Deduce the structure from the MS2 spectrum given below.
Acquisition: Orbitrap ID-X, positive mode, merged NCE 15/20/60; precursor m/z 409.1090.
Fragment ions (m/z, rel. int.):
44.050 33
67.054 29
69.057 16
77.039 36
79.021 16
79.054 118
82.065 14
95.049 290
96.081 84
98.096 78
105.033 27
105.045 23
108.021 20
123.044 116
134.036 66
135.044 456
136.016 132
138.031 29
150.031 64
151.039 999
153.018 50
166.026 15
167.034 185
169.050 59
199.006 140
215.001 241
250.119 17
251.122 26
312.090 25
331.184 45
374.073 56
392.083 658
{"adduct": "[M+NH4]+", "neutral_mass": "391.0759", "diagnostic_ions": "135.044 = methylenedioxybenzyl or methoxybenzoyl", "formula": "C15H21NO7S2", "smiles": "COc1ccc(S(=O)(=O)N2CCCC(S(C)(=O)=O)CC2)cc1C(=O)O"}
